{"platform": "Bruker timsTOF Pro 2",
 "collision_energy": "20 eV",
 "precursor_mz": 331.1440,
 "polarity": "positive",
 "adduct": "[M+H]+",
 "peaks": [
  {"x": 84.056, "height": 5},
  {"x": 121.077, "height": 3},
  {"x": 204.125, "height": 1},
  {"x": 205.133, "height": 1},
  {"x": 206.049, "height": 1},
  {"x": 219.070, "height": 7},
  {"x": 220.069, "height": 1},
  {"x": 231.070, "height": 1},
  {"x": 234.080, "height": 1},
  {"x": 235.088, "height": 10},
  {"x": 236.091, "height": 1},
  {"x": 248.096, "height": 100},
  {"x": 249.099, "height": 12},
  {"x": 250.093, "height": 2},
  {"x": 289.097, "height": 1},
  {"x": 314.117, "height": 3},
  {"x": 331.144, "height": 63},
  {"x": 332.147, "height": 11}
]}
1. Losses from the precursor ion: H3N (ammonia) to 314.117
2. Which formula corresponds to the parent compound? C16H19ClN6
3. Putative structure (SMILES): CC(C)c1c(NCc2ncnn2C)cnn1-c1ccccc1Cl
